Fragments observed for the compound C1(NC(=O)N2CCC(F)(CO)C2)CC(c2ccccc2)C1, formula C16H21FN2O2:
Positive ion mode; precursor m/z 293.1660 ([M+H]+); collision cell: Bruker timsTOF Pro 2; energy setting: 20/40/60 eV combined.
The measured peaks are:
tall, > 30 %	91.0548 [C4H8FO+] / 100.0763 [C5H10NO+] / 120.0825 [C5H11FNO+] / 131.0861 [C10H11+] / 293.1668 [C16H22FN2O2+]
medium, 5–30 %	70.0659 [C4H8N+] / 82.0659 [C5H8N+] / 105.0705 [C5H10FO+] / 115.0546 [C9H7+] / 116.0619 [C9H8+] / 128.0614 [C10H8+] / 129.0700 [C10H9+] / 146.0619 [C6H9FNO2+] / 163.0883 [C6H12FN2O2+] / 273.1605 [C16H21N2O2+]
short, ≤ 5 %	103.0550 [C5H8FO+]
Collision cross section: 178.3
